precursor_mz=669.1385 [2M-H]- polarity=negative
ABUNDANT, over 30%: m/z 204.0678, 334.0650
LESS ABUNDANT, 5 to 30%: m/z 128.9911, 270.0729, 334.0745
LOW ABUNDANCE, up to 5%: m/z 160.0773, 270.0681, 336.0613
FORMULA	C17H15ClFNO3
GROUPS	carboxylic acid, amide, benzene ring, aryl fluoride, aryl chloride
SMILES	CC(Cc1ccc(NC(=O)c2ccc(Cl)cc2F)cc1)C(=O)O
INSTRUMENT	Bruker timsTOF Pro 2
COLLISION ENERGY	stepped 20/40/60 eV
CCS	244.5
